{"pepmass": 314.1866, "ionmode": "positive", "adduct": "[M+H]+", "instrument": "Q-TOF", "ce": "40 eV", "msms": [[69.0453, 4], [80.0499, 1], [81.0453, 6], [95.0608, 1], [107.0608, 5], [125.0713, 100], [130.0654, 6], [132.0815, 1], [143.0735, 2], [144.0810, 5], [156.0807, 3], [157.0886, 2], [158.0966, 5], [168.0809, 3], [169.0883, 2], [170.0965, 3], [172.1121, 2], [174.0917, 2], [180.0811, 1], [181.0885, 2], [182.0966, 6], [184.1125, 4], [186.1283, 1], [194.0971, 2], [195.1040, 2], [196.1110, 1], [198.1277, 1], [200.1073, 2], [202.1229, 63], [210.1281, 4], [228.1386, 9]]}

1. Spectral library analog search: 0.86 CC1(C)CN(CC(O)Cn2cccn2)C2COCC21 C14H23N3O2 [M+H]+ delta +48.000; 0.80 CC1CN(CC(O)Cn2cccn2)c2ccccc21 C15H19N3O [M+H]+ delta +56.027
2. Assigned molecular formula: C18H23N3O2
3. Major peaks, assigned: 228.1386 C15H18NO+; 202.1229 C13H16NO+; 182.0966 C13H12N+; 158.0966 C11H12N+; 130.0654 C9H8N+; 125.0713 C6H9N2O+; 107.0608 C6H7N2+; 81.0453 C4H5N2+
4. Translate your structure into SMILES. OC(CN1CC2(CCOCC2)c2ccccc21)Cn1cccn1
5. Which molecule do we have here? 1-{1,2-dihydrospiro[indole-3,4'-oxan]-1-yl}-3-(1H-pyrazol-1-yl)propan-2-ol
